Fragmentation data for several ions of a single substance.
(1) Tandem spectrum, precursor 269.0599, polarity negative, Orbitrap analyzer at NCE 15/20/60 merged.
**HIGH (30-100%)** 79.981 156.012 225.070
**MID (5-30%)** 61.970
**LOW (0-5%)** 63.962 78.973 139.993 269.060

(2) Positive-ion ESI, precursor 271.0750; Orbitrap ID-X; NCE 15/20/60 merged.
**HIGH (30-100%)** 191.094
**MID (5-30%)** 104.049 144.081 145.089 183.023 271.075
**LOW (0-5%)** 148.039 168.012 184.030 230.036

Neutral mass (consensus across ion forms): 270.0672 from 269.0599 as [M-H]-; 270.0677 from 271.0750 as [M+H]+
Question: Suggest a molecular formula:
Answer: C11H14N2O4S
Question: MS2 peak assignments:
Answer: from the [M+H]+ precursor, 191.094 C11H13NO2+; 183.023 C7H7N2O2S+; 145.089 C10H11N+; 144.081 C10H10N+; 104.049 C7H6N+
Question: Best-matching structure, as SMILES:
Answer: C=CCN(C)c1ccc(S(N)(=O)=O)cc1C(=O)O
